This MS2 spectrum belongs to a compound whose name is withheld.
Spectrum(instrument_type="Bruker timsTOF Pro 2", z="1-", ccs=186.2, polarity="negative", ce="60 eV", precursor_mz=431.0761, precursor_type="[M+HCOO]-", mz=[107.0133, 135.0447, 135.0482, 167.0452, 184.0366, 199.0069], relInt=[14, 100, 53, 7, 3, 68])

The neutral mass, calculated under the [M+HCOO]- assumption, is 431.0761 - 44.9982 = 386.0779 Da.
Elemental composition C15H18N2O8S (-1.3 ppm, RDBE 8), picked from 198 formulas within 10 ppm.
Main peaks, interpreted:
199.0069 C8H7O4S-, loss of C8H12N2O6
167.0452 C7H7N2O3-, loss of C9H12O7S
135.0447 C8H7O2-, loss of C8H12N2O8S
107.0133 C6H3O2-, loss of C10H16N2O8S
We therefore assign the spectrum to NC(=O)COC(=O)C1CC(O)CN1S(=O)(=O)c1ccc2c(c1)OCCO2, a compound of formula C15H18N2O8S.
